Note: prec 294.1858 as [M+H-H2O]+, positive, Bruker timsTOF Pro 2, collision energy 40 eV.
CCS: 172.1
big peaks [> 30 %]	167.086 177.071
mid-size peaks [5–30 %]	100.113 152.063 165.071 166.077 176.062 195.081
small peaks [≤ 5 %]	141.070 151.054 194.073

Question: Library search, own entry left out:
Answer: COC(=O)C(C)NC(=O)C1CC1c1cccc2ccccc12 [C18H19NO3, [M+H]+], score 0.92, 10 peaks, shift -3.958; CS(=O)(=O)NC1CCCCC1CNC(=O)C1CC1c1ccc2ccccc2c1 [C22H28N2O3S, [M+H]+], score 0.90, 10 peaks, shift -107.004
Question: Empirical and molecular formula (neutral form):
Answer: C20H25NO2
Question: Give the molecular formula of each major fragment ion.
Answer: 195.081 C14H11O+; 177.071 C14H9+; 176.062 C14H8+; 167.086 C13H11+; 166.077 C13H10+; 165.071 C13H9+; 152.063 C12H8+; 100.113 C6H14N+
Question: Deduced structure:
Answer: CCN(CC(C)(C)O)C(=O)C1CC1c1cccc2ccccc12
Question: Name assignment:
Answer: N-ethyl-N-(2-hydroxy-2-methylpropyl)-2-(naphthalen-1-yl)cyclopropane-1-carboxamide
